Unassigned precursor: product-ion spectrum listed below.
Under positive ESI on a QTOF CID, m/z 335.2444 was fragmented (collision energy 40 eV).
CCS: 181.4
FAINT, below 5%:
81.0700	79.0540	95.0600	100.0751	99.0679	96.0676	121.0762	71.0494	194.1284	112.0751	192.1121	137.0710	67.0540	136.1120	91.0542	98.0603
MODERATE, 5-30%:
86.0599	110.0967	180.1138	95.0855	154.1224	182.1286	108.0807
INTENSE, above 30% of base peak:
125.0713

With [M+H]+ as the ion type, we get M = 335.2444 - 1.0073 = 334.2371.
Mass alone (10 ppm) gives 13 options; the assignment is C18H30N4O2, error +0.7 ppm, RDBE 6.
Interpretation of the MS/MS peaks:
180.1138 C9H14N3O+, loss of C9H17NO
125.0713 C6H9N2O+, loss of C12H22N2O
110.0967 C7H12N+, loss of C11H19N3O2
95.0855 C7H11+, loss of C11H20N4O2
86.0599 C4H8NO+, loss of C14H23N3O
ID: CN1CCOC(CNC2CCOC3(CCC3)C2)C1c1ccnn1C  FORMULA: C18H30N4O2
